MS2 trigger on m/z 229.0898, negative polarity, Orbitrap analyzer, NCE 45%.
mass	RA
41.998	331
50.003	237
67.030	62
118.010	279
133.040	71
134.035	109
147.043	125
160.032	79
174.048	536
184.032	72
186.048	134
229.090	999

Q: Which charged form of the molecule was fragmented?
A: [M-H]-
Q: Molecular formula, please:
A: C9H12F2N4O
Q: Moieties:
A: secondary amine, aniline nitrogen, piperazine, pyrimidine
Q: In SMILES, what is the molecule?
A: O=c1cc(C(F)F)[nH]c(N2CCNCC2)n1
